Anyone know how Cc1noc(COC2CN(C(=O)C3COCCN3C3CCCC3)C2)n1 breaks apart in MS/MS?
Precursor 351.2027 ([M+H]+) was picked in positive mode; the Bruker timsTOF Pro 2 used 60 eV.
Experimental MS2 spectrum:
intense: 86.0602 [C4H8NO+] | moderate: 69.0699 [C5H9+]	154.1230 [C9H16NO+]
